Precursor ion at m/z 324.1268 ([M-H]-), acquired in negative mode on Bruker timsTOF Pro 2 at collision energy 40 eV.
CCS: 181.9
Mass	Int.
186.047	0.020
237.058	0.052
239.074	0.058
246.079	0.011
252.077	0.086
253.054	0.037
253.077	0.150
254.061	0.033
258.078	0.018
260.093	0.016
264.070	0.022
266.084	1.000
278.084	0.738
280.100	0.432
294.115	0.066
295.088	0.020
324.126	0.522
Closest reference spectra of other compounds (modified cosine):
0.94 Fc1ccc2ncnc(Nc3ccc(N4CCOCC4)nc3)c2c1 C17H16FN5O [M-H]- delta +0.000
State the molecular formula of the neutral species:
C17H16FN5O
Structure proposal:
Fc1cccc2c(Nc3ccc(N4CCOCC4)nc3)ncnc12
